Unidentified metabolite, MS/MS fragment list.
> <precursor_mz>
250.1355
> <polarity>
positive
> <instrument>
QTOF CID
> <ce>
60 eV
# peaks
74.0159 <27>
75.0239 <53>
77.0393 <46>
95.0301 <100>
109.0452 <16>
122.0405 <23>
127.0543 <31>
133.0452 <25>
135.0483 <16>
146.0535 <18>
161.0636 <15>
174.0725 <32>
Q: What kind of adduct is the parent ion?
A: [M+H]+
Q: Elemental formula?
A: C13H16FN3O
Q: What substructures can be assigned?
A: alcohol; benzene ring; aryl fluoride
Q: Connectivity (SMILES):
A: CCC(C)(O)Cc1cn(-c2ccccc2F)nn1
